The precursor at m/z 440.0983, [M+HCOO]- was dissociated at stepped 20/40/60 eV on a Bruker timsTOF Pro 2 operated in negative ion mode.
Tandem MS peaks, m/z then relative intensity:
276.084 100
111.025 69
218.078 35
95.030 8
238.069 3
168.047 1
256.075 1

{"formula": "C19H19F2NO4S", "smiles": "O=C(COc1ccc(F)cc1)N(Cc1ccccc1F)C1CCS(=O)(=O)C1"}
